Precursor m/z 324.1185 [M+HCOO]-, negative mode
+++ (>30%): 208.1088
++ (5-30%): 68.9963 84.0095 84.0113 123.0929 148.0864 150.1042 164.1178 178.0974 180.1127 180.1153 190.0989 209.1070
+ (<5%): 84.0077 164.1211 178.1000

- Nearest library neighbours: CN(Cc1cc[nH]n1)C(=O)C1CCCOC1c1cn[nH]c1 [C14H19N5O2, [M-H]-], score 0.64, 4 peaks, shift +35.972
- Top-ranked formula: C11H16F3N3O2
- What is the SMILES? CC(C)Cc1cc(C(=O)NCC(O)C(F)(F)F)[nH]n1
- MS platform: Bruker timsTOF Pro 2
- CE: 40 eV
- Collision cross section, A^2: 172.9
